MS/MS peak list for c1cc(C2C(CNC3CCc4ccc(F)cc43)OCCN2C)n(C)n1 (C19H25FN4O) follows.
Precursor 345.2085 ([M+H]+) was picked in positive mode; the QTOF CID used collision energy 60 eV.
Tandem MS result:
#m/z	intensità	assegnazione
83.030	26
83.060	44	C4H7N2+
86.059	23	C4H8NO+
95.060	27	C5H7N2+
96.068	76	C5H8N2+
100.076	178	C5H10NO+
109.045	362	C7H6F+
115.055	763	C9H7+
125.071	516	C6H9N2O+
133.045	344	C9H6F+
135.061	999	C9H8F+
